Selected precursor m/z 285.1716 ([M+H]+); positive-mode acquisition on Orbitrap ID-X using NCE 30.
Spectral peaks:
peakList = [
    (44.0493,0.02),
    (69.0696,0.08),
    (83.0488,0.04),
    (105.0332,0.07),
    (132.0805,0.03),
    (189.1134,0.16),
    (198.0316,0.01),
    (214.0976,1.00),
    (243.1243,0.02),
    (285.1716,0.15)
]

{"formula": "C16H20N4O", "groups": "urea, benzene ring, pyrrolidine, imidazole", "smiles": "CC(NC(=O)N1CCCC1)c1ccc(-n2ccnc2)cc1"}
